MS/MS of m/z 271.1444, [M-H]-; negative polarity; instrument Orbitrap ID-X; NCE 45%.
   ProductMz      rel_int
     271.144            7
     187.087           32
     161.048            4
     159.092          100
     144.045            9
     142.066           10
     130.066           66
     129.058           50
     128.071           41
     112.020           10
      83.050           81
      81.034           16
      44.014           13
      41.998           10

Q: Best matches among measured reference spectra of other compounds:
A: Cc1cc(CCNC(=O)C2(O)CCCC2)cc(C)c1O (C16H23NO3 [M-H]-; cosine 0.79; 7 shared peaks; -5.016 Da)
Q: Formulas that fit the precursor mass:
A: C11H21ClN6 (+0.2 ppm), C9H17FN8O (+2.7 ppm), C16H20N2O2 (-2.9 ppm); 7 CHNOPSFCl formulas within 5 ppm
Q: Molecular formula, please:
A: C16H20N2O2
Q: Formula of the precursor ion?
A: C16H19N2O2-
Q: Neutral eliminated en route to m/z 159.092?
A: C6H8O2
Q: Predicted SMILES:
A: O=C(NCCc1ccc2[nH]ccc2c1)C1(O)CCCC1
